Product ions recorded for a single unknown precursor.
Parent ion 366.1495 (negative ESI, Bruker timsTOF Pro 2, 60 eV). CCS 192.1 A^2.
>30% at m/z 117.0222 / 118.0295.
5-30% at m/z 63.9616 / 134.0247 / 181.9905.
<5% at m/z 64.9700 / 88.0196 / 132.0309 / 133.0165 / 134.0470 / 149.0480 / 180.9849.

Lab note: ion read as [M-H]-, so M = 366.1495 + 1.0073 = 367.1568 Da.
How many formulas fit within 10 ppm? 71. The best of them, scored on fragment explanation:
C17H25N3O4S +0.5 ppm, 99%
C20H22ClN5 +1.1 ppm, 95%
C17H23ClFN5O -2.0 ppm, 94%
C11H26N7O3PS +3.4 ppm, 96%
C10H22FN9O3S +4.7 ppm, 98%
Coverage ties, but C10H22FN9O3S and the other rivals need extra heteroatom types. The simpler C17H25N3O4S is right (+0.5 ppm; RDBE 7).
Sub-formulas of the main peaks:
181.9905 C7H4NO3S-, loss of C10H20N2O
134.0247 C7H4NO2-, loss of C10H20N2O2S
117.0222 C7H3NO-, loss of C10H21N2O3S
88.0196 C6H2N-, loss of C11H22N2O4S
63.9616 O2S-, loss of C17H24N3O2
Which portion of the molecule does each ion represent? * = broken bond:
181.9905 *C(=O)Nc1ccc(S(*)(=O)=O)cc1
134.0247 *OC(=O)Nc1ccc(*)cc1
117.0222 *C(=O)Nc1ccc(*)cc1
88.0196 *Nc1ccc(*)cc1
All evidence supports C17H25N3O4S with the connectivity COC(=O)Nc1ccc(S(=O)(=O)N2CCC3(CCNCC3)CC2)cc1.
